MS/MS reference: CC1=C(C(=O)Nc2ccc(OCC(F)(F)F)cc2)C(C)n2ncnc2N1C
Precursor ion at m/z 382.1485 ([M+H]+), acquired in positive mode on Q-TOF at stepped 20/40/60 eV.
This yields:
TALL: [191.0935 / 382.1492 [C17H19F3N5O2+]]
MEDIUM: [284.0901 [C14H13F3NO2+] / 216.0638 [C10H9F3NO+] / 163.0982 [C8H11N4+] / 149.0815 [C7H9N4+] / 176.0702 [C10H10NO2+] / 148.0748 [C9H10NO+]]
